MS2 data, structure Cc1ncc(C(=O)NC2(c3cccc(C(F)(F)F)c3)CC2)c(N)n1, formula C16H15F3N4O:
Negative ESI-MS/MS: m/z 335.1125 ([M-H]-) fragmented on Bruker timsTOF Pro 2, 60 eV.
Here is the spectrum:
(305.065,32%) (276.073,4%) (189.079,28%) (174.055,5%) (161.050,5%) (161.046,12%) (160.052,4%) (145.031,12%) (145.026,20%) (140.050,4%) (134.037,6%) (133.051,7%) (108.057,100%) (106.041,2%) (105.033,4%) (104.038,3%) (91.017,3%) (67.032,4%) (67.030,24%) (65.014,4%)
